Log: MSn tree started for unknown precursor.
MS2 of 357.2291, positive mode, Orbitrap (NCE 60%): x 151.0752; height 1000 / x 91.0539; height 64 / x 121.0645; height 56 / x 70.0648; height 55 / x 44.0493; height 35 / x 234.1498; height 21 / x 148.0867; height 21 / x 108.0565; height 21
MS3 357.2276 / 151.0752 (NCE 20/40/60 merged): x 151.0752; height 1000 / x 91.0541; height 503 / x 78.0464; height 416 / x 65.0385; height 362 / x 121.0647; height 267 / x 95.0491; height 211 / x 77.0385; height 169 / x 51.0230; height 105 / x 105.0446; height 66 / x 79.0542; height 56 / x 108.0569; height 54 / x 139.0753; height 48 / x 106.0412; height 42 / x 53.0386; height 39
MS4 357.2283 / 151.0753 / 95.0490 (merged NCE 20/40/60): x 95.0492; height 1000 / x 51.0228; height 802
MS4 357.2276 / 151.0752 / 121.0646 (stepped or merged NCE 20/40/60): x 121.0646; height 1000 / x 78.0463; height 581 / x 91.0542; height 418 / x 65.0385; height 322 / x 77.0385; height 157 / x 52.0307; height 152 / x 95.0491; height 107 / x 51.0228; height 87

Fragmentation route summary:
C20H29N4O2+, minus C11H18N4 gives C9H11O2+, minus C3H4O gives C6H7O+
C20H29N4O2+, minus C11H18N4 gives C9H11O2+, minus CH2O gives C8H9O+
{"adduct": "[M+H]+", "formula": "C20H28N4O2", "smiles": "COc1cc(CN2CCCC(N(C)c3ncc(C)cn3)C2)cc(OC)c1"}
